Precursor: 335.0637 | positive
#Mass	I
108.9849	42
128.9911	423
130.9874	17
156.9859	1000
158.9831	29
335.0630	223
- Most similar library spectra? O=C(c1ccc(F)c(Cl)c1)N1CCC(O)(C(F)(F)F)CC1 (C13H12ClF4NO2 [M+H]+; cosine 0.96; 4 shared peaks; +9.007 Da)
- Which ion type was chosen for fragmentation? [M+H]+
- Give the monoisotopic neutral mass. 334.0554
- Candidate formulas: C13H14Cl2F2N4 (+0.2 ppm), C8H13F3N4O5S (+1.6 ppm), C13H16ClFN2O3S (+3.0 ppm), C9H12F2N8S2 (-9.0 ppm), C10H16F2O8S (+9.1 ppm); 111 CHNOPSFCl formulas within 10 ppm
- Formula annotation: C13H16ClFN2O3S
- In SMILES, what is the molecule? CC1CN(C(=O)c2ccc(F)c(Cl)c2)CCN1S(C)(=O)=O
- MS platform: Bruker timsTOF Pro 2
- Energy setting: 20/40/60 eV combined
- Collision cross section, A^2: 168.4
